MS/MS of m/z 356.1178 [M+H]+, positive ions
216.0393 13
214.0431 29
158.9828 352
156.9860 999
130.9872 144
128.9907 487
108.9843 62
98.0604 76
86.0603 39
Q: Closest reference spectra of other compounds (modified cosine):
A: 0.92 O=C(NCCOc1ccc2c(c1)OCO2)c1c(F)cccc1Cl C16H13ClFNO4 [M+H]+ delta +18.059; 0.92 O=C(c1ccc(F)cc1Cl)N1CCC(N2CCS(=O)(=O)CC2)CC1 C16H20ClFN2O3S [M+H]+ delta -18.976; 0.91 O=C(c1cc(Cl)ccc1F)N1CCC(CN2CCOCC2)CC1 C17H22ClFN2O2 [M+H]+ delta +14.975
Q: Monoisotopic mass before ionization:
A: 355.1099
Q: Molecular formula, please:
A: C16H19ClFN3O3
Q: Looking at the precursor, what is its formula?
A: C16H20ClFN3O3+
Q: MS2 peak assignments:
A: 156.9860 C7H3ClFO+, 128.9907 C6H3ClF+, 108.9843 C6H2Cl+, 98.0604 C5H8NO+, 86.0603 C4H8NO+
Q: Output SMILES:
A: C1CC(=O)NC(C(=O)NCC(C)NC(=O)c2ccc(F)cc2Cl)C1
Q: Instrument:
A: Bruker timsTOF Pro 2
Q: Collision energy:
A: 60 eV
Q: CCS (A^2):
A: 172.7
